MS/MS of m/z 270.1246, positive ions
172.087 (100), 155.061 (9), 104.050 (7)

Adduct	[M+H]+
Neutral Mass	269.1164
Candidate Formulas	C8H15N9S (+0.8 ppm), C12H16FN3O3 (-0.9 ppm), C15H15N3O2 (+3.3 ppm), C7H19N5O4S (+5.8 ppm); 18 CHNOPSFCl formulas within 10 ppm
Formula	C15H15N3O2
Precursor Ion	C15H16N3O2+
Fragments	172.087 C10H10N3+; 155.061 C10H7N2+
Name	N-(2-phenylpyrimidin-4-yl)oxolane-3-carboxamide
Smiles	O=C(Nc1ccnc(-c2ccccc2)n1)C1CCOC1
Instrument	Bruker timsTOF Pro 2
Collision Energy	40 eV
Ccs	164.3
